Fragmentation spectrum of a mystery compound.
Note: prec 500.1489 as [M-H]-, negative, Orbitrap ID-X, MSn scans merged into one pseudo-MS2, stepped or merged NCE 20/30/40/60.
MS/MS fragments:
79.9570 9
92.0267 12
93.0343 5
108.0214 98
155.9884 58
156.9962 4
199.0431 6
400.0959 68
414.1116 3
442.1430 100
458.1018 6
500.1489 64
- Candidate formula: C24H27N3O7S
- Top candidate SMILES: CC(C)Oc1ccc(S(=O)(=O)N2CCN(c3ccc(-c4ncco4)c(OCC(=O)O)c3)CC2)cc1
- Exam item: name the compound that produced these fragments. Asapiprant
